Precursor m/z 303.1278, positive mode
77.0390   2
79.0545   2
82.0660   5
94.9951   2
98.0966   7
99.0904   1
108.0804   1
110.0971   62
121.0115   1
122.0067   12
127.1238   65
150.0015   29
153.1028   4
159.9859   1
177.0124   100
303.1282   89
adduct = [M+H]+
candidate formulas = C15H18N4OS (+1.3 ppm), C9H21Cl2FN6 (+5.4 ppm), C12H24F2O2S2 (+6.4 ppm), C12H22N4OS2 (-9.9 ppm); 40 CHNOPSFCl formulas within 10 ppm
formula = C15H18N4OS
fragments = 177.0124 C8H5N2OS+; 153.1028 C8H13N2O+; 127.1238 C7H15N2+; 110.0971 C7H12N+; 98.0966 C6H12N+; 82.0660 C5H8N+
name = 7-[3-(thiophen-3-yl)-1H-pyrazole-4-carbonyl]-1,7-diazaspiro[4.4]nonane
smiles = O=C(c1c[nH]nc1-c1ccsc1)N1CCC2(CCCN2)C1
instrument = Bruker timsTOF Pro 2
collision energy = stepped 20/40/60 eV
ccs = 166.8
